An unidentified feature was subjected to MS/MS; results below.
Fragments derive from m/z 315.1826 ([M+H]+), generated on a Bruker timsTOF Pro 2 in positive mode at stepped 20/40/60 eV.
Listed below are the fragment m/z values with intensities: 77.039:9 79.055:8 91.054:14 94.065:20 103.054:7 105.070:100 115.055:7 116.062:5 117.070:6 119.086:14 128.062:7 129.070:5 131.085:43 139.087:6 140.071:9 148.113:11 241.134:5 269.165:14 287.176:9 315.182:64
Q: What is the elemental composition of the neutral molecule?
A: C17H22N4O2
Q: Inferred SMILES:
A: Cc1ccccc1CC(CO)NC(=O)Cn1cc(C2CC2)nn1
